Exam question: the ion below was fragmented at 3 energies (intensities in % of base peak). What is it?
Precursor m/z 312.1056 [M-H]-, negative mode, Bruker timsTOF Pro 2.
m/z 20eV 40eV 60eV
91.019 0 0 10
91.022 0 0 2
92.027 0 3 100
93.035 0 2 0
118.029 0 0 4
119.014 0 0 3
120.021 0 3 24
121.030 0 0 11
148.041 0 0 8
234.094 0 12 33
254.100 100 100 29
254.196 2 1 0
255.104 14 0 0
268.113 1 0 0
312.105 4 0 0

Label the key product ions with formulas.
254.100 C13H14F2NO2-, 121.030 C7H5O2-, 120.021 C7H4O2-, 91.019 C6H3O-
Formula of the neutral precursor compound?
C15H17F2NO4
Please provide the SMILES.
O=C(O)COc1ccc(C(=O)N2CCC(C(F)F)CC2)cc1
Can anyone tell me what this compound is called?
2-{4-[4-(difluoromethyl)piperidine-1-carbonyl]phenoxy}acetic acid
